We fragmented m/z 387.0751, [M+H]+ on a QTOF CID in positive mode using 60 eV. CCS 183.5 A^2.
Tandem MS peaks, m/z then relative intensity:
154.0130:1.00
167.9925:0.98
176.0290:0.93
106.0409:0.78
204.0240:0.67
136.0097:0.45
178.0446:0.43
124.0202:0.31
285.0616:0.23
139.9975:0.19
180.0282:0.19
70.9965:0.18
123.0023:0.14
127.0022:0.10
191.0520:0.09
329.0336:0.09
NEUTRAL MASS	386.0671
FORMULA	C18H15FN4OS2
RDBE	13
SMILES	Cc1nc(-c2ncccn2)sc1C(=O)N1CCCSc2ccc(F)cc21
